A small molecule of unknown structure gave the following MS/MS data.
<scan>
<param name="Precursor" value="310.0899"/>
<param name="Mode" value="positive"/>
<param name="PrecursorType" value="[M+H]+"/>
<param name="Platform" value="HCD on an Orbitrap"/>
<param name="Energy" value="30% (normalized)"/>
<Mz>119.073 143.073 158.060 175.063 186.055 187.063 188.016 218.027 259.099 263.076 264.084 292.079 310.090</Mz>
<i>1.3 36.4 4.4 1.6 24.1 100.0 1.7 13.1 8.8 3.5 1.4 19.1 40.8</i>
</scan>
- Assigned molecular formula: C18H15NO2S
- Propose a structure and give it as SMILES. c1cc(C)ccc1SCc1nc2ccccc2cc1C(=O)O
